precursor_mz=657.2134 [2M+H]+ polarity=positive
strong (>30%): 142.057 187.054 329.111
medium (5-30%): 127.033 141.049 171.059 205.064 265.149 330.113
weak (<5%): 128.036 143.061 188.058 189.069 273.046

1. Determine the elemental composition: C13H20N4O2S2
2. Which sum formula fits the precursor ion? C26H41N8O4S4+
3. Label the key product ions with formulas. 189.069 C7H13N2O2S+, 171.059 C7H11N2OS+, 141.049 C6H9N2S+, 127.033 C5H7N2S+
4. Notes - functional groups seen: sulfonamide, imidazole, thiazole
5. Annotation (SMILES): CC(C)Cn1cnc(S(=O)(=O)Nc2ncc(C(C)C)s2)c1
6. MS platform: Bruker timsTOF Pro 2
7. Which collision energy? 60 eV
8. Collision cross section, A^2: 256.3
